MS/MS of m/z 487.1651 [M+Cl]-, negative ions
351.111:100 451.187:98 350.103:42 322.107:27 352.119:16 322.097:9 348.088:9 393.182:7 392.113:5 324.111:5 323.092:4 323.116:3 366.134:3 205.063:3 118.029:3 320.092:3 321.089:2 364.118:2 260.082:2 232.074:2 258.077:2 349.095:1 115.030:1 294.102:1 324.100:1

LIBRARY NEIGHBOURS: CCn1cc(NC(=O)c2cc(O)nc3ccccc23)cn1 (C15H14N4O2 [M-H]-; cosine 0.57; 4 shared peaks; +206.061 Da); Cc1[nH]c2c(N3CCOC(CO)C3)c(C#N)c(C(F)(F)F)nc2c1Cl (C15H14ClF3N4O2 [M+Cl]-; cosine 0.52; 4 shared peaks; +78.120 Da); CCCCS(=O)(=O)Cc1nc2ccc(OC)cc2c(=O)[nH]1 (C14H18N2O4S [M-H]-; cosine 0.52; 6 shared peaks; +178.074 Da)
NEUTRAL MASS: 452.1961
CANDIDATE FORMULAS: C26H24N6O2 (-0.8 ppm), C21H35F2O4PS (-1.1 ppm), C25H34ClFO2S (+1.1 ppm), C15H26F6N6O3 (-3.0 ppm); 106 CHNOPSFCl formulas within 5 ppm
FORMULA: C26H24N6O2
FRAGMENTS: 451.187 C26H23N6O2-, 393.182 C24H21N6-, 392.113 C23H14N5O2-, 350.103 C21H12N5O-
CLASS: Diazanaphthalenes / Benzodiazines
SMILES: c1cc2[nH]ncc2cc1Nc1nc(-c2cccc(OCC(=O)NC(C)C)c2)nc2ccccc12
INSTRUMENT: Orbitrap ID-X, MSn scans merged into one pseudo-MS2
COLLISION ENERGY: stepped or merged NCE 15/20/40/60
